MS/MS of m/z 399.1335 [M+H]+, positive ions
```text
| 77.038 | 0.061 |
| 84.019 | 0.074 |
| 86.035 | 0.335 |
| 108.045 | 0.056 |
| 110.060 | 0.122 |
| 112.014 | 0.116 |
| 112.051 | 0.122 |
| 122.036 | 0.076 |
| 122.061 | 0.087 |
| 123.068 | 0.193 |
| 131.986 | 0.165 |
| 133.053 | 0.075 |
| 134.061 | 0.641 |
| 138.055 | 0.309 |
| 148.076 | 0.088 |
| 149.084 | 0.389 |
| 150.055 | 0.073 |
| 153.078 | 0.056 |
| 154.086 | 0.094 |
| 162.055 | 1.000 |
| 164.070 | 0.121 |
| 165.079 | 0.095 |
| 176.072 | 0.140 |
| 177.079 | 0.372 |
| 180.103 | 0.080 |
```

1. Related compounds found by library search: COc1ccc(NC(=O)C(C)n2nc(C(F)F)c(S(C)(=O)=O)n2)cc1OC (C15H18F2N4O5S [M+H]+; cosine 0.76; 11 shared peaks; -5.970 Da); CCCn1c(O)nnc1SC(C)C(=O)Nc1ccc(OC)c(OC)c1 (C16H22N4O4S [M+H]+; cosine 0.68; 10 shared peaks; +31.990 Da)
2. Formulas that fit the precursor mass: C16H22N4O6S (+0.5 ppm), C16H28ClFN2O2S2 (-0.6 ppm), C20H28ClO2PS (+6.6 ppm); 168 CHNOPSFCl formulas within 10 ppm
3. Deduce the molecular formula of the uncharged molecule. C16H22N4O6S
4. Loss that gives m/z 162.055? C7H15N3O4S
5. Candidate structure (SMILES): CCCn1c(O)nnc1S(=O)(=O)C(C)C(=O)Nc1ccc(OC)c(OC)c1
6. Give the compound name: N-(3,4-dimethoxyphenyl)-2-[(5-hydroxy-4-propyl-4H-1,2,4-triazol-3-yl)sulfonyl]propanamide
7. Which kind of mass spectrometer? Bruker timsTOF Pro 2
8. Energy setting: 60 eV
9. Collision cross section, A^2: 193.6
